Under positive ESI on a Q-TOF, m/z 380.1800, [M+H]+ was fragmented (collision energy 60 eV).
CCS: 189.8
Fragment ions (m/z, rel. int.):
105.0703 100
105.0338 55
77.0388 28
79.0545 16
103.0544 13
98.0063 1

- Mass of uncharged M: 379.1718
- Precursor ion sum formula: C22H26N3OS+
- Annotated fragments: 105.0703 C8H9+; 105.0338 C7H5O+; 77.0388 C6H5+
- State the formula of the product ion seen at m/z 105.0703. C8H9+
- Interpret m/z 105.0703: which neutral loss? C14H17N3OS
- Fingerprint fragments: 105.0338 = benzoyl, 77.0388 = phenyl
- Molecular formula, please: C22H25N3OS
- Sum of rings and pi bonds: 12
- Can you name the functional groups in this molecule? amide; tertiary amine; benzene ring; thiazole
- Structure, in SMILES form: CCN(Cc1csc(CNC(=O)c2ccccc2)n1)Cc1ccccc1C
